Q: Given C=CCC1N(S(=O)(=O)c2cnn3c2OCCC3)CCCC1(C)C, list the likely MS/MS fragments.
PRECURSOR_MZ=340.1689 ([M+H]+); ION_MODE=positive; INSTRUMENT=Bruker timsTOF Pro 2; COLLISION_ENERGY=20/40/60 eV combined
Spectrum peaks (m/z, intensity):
124.063 15
139.051 16
158.986 22
187.018 100
216.044 13
298.122 14
340.170 79
Ion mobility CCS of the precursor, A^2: 179.2
